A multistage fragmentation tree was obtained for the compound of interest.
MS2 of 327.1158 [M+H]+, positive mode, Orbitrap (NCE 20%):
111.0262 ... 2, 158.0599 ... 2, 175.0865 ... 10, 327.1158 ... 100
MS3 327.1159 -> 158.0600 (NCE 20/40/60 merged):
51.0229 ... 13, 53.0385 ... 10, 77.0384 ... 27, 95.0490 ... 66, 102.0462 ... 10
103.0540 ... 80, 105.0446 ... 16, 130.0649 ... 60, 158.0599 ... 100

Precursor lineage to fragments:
C18H19N2O2S+ -(C8H11NOS)-> C10H8NO+
- Elemental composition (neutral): C18H18N2O2S
- Molecular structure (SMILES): c1(CNC(=O)CCc2sccc2C)cncc(-c2ccoc2)c1
